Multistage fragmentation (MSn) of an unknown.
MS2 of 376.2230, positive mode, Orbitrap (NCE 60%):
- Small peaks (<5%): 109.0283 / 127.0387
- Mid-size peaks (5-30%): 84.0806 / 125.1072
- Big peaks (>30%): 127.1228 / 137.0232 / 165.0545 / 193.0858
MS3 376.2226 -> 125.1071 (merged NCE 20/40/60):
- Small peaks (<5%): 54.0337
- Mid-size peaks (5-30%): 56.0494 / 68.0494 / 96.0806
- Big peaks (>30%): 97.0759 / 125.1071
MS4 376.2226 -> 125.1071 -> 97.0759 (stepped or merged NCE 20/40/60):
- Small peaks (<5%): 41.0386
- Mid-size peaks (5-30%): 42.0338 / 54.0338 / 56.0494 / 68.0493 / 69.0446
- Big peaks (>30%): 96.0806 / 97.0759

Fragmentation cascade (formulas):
C20H30N3O4+ -(C13H17NO4)-> C7H13N2+ -(C2H4)-> C5H9N2+
Adduct	[M+H]+
Formula	C20H29N3O4
Smiles	CCOc1ccc(C(=O)NCC(=O)N2CCN3CCCC3C2)cc1OCC
Name	3,4-diethoxy-N-(2-{octahydropyrrolo[1,2-a]pyrazin-2-yl}-2-oxoethyl)benzamide
